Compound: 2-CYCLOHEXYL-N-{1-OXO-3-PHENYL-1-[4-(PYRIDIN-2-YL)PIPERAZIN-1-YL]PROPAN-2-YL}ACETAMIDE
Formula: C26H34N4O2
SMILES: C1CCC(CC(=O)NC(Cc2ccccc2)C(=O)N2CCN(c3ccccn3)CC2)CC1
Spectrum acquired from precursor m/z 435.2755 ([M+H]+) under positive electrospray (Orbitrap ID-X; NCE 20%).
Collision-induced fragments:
S (>30%):
164.1181 [C9H14N3+]
M (5-30%):
435.2749 [C26H35N4O2+]; 120.0806 [C8H10N+]; 272.1646 [C17H22NO2+]; 244.1694 [C16H22NO+]
